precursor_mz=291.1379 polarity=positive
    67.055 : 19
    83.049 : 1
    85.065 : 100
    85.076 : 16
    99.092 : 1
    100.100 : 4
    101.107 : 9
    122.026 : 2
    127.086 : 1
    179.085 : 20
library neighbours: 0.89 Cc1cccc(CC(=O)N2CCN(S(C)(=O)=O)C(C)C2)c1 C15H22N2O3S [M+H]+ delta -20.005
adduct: [M+H]+
candidate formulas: C11H20FN4O2P (-0.6 ppm), C12H22N2O4S (+2.1 ppm), C13H18N6S (-2.6 ppm), C15H19ClN4 (+2.8 ppm), C10H19FN6OS (-6.5 ppm); 28 CHNOPSFCl formulas within 10 ppm
formula: C12H22N2O4S
groups: amide, sulfonamide, piperazine
smiles: CC1CN(C(=O)C2CCCCO2)CCN1S(C)(=O)=O
instrument: Bruker timsTOF Pro 2
collision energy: 40 eV
ccs: 160.3
